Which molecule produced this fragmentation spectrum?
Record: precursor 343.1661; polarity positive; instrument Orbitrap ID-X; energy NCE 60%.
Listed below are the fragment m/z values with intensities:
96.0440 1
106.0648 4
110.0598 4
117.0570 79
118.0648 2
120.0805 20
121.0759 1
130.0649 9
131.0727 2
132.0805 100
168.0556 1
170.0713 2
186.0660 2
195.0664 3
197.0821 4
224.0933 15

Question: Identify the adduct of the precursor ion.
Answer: [M+H]+
Question: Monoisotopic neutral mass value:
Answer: 342.1593
Question: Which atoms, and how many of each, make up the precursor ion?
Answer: C20H19N6+
Question: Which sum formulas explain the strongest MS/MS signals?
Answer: 224.0933 C12H10N5+; 132.0805 C9H10N+; 130.0649 C9H8N+; 120.0805 C8H10N+; 117.0570 C8H7N+
Question: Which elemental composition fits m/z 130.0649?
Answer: C9H8N+
Question: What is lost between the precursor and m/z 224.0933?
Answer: C8H9N
Question: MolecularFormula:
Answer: C20H18N6
Question: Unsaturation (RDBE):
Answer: 15
Question: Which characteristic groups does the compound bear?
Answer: aniline nitrogen; benzene ring; pyridine; pyrrolidine; pyrazole; pyrimidine
Question: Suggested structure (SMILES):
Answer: c1(C2CCN(c3ncnc4c3cnn4-c3ccccc3)C2)ccccn1
